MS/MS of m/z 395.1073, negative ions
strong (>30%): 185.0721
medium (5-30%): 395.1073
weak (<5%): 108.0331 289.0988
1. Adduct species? [M-H]-
2. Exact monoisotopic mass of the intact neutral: 396.1144
3. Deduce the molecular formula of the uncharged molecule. C21H20N2O4S
4. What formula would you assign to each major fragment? 289.0988 C18H13N2O2-, 185.0721 C11H9N2O-, 108.0331 C5H4N2O-
5. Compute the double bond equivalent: 13
6. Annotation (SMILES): CC(C)S(=O)(=O)c1ccccc1C(=O)Nc1ccc(Oc2ccccc2)cn1
7. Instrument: Bruker timsTOF Pro 2
8. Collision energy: 20 eV
9. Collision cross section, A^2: 197.9
